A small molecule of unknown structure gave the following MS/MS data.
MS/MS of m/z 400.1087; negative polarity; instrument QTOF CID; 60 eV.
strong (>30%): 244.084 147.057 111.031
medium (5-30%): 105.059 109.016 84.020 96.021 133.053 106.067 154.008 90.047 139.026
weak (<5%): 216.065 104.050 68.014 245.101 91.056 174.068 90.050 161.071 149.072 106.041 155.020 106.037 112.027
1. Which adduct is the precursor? [M-H]-
2. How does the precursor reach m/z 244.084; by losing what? C7H8O2S
3. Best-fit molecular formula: C18H19N5O4S
4. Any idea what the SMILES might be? CN(c1ccc(C(=O)NCc2n[nH]c(=O)[nH]2)cc1)S(=O)(=O)c1ccc(C)cc1
